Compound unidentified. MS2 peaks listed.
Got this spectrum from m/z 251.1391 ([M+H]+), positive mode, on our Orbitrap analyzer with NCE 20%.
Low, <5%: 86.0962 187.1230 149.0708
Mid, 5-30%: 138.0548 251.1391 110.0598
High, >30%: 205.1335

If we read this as [M+H]+, the neutral should be 251.1391 - 1.0073 = 250.1318 Da.
Q: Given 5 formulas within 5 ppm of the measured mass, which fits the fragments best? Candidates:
C13H18N2O3 +0.3 ppm, 100%
C11H20F2N2S +1.2 ppm, 2%
C8H19ClN6O +3.7 ppm, 2%
C10H19FN2O4 -4.2 ppm, 2%
C7H19N6O2P +4.4 ppm, 7%
C13H18N2O3 accounts for m/z 187.1230 as C12H15N2+, something the runner-up C7H19N6O2P cannot do.
Final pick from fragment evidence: C13H18N2O3, at +0.3 ppm, RDBE 6.
Proposed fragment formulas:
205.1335 C12H17N2O+, loss of formic acid (or H2O + CO) (CH2O2)
138.0548 C7H8NO2+, loss of C6H11NO
110.0598 C6H8NO+, loss of C7H11NO2
Verdict: Cc1cccnc1C(=O)NC(CC(C)C)C(=O)O (formula C13H18N2O3).
